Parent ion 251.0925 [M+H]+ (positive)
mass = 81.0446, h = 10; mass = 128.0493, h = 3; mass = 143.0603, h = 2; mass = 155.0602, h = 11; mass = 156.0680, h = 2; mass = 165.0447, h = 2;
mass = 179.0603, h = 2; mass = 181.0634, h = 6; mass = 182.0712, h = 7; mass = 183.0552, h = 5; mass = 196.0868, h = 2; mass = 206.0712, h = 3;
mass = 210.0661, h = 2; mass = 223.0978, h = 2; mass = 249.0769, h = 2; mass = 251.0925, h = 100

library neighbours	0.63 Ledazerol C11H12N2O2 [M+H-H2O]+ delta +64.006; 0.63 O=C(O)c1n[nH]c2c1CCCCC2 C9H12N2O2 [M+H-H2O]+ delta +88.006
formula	C14H10N4O
class	Organoheterocyclic compounds > Pyridines and derivatives > Bipyridines and oligopyridines
smiles	Cc1[nH]c(=O)c(C#N)cc1-c1ccc2nccn2c1
name	Olprinone
instrument	Orbitrap ID-X
collision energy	stepped or merged NCE 20/60
